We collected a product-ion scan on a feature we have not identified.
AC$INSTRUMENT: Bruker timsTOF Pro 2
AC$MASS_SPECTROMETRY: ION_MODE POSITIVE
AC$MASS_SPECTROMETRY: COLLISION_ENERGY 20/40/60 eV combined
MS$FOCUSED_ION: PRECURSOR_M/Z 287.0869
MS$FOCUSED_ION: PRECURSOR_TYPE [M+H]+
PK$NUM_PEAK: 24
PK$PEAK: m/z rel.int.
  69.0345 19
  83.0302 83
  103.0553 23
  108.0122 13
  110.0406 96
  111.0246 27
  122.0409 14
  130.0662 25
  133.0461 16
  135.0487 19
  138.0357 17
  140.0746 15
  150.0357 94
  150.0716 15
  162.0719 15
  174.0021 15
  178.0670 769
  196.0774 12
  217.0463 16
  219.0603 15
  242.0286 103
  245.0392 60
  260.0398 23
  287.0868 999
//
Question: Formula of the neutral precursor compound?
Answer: C12H15FN2O3S
Question: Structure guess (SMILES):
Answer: CN(C)S(=O)(=O)c1cc(NC(=O)C2CC2)ccc1F
